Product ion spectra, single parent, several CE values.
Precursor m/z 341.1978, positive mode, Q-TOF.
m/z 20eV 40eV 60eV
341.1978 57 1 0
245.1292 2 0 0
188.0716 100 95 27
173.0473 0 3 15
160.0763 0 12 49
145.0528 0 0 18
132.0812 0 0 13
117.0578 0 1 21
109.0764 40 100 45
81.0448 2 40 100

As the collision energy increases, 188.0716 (C11H10NO2+) gives way to 81.0448 (C4H5N2+) as the dominant ion.
adduct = [M+H]+
fragments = 188.0716 C11H10NO2+; 160.0763 C10H10NO+; 132.0812 C9H10N+; 117.0578 C8H7N+; 109.0764 C6H9N2+; 81.0448 C4H5N2+
formula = C19H24N4O2
smiles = CCN(Cc1cnn(CC)c1)C(=O)c1ccc2c(c1)C(C)(C)C(=O)N2
name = N-ethyl-N-[(1-ethyl-1H-pyrazol-4-yl)methyl]-3,3-dimethyl-2-oxo-2,3-dihydro-1H-indole-5-carboxamide
